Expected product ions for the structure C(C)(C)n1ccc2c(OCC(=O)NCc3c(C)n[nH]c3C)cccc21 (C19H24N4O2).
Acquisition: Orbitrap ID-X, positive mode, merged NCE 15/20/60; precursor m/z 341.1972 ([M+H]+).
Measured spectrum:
68.049 6; 97.076 22 <C5H9N2+>; 109.076 100 <C6H9N2+>; 233.129 8 <C13H17N2O2+>; 245.129 23 <C14H17N2O2+>; 341.198 4 <C19H25N4O2+>
